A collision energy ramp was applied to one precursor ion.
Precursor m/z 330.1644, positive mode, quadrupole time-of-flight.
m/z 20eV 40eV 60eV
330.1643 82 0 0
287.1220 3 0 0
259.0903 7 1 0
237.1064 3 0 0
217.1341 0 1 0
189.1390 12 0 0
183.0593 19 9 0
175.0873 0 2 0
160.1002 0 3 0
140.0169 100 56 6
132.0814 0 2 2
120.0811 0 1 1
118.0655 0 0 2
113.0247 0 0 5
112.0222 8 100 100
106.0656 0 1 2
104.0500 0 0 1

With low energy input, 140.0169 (C6H6NOS+) is the prominent product ion; with high energy input, 112.0222 (C5H6NS+) is.
Question: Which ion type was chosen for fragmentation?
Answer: [M+H]+
Question: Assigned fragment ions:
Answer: 189.1390 C12H17N2+, 183.0593 C8H11N2OS+, 140.0169 C6H6NOS+, 112.0222 C5H6NS+
Question: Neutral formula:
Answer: C18H23N3OS
Question: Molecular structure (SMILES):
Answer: N1(C(=O)c2cnc(CC)s2)CCN(c2ccccc2)CC1CC
Question: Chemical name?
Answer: 2-ethyl-1-(2-ethyl-1,3-thiazole-5-carbonyl)-4-phenylpiperazine
